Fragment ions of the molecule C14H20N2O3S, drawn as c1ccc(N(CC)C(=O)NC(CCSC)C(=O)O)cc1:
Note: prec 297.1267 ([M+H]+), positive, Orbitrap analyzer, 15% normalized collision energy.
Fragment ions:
297.127=31[C14H21N2O3S+] 279.116=9[C14H19N2O2S+] 251.121=27[C13H19N2OS+]
249.123=16[C13H17N2O3+] 203.118=57[C12H15N2O+] 148.076=100[C9H10NO+]
122.096=78[C8H12N+] 120.044=8[C7H6NO+] 104.053=27[C4H10NS+]
56.049=4[C3H6N+]
